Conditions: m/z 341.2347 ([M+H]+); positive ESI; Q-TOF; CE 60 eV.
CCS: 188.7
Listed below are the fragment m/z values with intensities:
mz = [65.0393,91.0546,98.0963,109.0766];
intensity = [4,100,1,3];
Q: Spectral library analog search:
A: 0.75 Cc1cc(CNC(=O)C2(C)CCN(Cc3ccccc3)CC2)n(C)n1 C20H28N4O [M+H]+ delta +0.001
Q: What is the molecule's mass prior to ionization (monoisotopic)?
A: 340.2263
Q: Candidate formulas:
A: C18H33N2O2P (-1.6 ppm), C20H28N4O (+3.3 ppm), C12H32N6O3S (+5.2 ppm), C15H28F4N4 (+7.1 ppm), C19H32O5 (+7.2 ppm); 20 CHNOPSFCl formulas within 10 ppm
Q: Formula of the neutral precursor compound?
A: C20H28N4O
Q: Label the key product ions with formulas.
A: 109.0766 C6H9N2+; 91.0546 C7H7+; 65.0393 C5H5+
Q: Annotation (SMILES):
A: Cc1nn(Cc2ccccc2)c(C)c1CNC(=O)N1CCCCCC1
